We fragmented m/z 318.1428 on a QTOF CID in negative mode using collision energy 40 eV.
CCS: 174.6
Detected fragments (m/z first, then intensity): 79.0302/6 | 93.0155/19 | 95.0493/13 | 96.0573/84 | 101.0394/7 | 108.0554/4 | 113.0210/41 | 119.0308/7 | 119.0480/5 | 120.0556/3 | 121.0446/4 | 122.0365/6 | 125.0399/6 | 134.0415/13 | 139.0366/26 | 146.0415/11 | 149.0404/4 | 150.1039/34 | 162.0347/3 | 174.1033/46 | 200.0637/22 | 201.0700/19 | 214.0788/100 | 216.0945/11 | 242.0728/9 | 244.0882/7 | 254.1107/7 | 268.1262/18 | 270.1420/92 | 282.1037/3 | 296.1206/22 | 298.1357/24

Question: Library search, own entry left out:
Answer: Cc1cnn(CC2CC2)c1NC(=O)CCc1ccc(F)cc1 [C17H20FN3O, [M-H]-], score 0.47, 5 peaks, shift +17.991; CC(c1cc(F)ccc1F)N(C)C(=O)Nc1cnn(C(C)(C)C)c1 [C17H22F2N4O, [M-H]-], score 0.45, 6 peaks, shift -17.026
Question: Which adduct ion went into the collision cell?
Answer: [M-H]-
Question: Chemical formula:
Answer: C17H19F2N3O
Question: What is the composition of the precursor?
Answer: C17H18F2N3O-
Question: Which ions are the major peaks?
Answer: 214.0788 C12H9FN3-; 174.1033 C10H12N3-; 150.1039 C8H12N3-; 113.0210 C6H3F2-; 96.0573 C4H6N3-
Question: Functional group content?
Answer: amide; benzene ring; pyrazole; aryl fluoride
Question: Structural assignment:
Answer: Cc1cnn(CC2CC2)c1NC(=O)CCc1cc(F)ccc1F
Question: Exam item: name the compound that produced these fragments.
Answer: N-[1-(cyclopropylmethyl)-4-methyl-1H-pyrazol-5-yl]-3-(2,5-difluorophenyl)propanamide
